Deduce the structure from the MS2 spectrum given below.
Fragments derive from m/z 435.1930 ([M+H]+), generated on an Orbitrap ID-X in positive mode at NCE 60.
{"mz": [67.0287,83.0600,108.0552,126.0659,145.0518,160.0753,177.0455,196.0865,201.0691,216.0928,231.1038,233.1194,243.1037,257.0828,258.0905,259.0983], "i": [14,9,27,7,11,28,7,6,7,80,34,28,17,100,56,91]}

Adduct [M+H]+ -> M = 435.1930 - 1.0073 = 434.1857 Da
formula_candidates=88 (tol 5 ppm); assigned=C23H23FN6O2; error=-2.1 ppm; rdbe=15
Sub-formulas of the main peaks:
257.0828 C13H10FN4O+, loss of C10H14N2O
160.0753 C10H10NO+, loss of C13H14FN5O
Answer: C23H23FN6O2, CCc1ccc(NC(=O)Cn2nc3cc(C)nc(Nc4ccc(F)c(C)c4)n3c2=O)cc1
Molecule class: Organoheterocyclic compounds > Azoles > Triazoles
